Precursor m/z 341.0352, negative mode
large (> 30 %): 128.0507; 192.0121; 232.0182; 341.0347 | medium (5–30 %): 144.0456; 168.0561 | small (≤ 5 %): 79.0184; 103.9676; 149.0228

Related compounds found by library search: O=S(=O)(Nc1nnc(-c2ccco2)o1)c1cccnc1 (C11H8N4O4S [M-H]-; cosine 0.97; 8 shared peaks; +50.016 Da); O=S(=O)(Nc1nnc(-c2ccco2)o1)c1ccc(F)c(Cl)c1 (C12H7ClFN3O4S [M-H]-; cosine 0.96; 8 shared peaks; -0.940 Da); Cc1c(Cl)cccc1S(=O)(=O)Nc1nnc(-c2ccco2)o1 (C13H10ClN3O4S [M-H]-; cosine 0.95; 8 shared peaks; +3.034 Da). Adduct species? [M-H]-. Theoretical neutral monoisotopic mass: 342.0423. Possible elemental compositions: C15H10N4O4S (+0.6 ppm), C8H16ClN6O3PS (-1.7 ppm), C14H12ClFN2O5 (+1.8 ppm), C17H11ClF4O (-2.9 ppm); 126 CHNOPSFCl formulas within 10 ppm. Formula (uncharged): C15H10N4O4S. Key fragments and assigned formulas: 192.0121 C9H6NO2S-; 128.0507 C9H6N-. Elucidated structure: O=S(=O)(Nc1nnc(-c2ccco2)o1)c1cccc2ncccc12. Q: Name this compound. N-[5-(furan-2-yl)-1,3,4-oxadiazol-2-yl]quinoline-5-sulfonamide. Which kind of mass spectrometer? Bruker timsTOF Pro 2. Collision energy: stepped 20/40/60 eV. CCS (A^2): 175.6.
